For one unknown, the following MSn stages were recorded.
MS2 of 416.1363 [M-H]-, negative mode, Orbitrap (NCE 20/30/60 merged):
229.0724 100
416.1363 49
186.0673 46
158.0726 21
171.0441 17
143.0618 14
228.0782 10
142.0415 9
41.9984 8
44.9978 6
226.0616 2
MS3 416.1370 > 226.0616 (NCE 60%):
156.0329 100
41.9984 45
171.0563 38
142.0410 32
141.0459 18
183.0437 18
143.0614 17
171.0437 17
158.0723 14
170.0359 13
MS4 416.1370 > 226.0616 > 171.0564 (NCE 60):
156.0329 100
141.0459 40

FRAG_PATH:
C22H18N5O4- -(C10H10N2O2)-> C12H8N3O2- -(C2HNO)-> C10H7N2O-
Determine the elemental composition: C22H19N5O4
Top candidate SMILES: CC1(c2cccc(-c3noc(CN4CCc5ccccc5C4=O)n3)c2)NC(=O)NC1=O
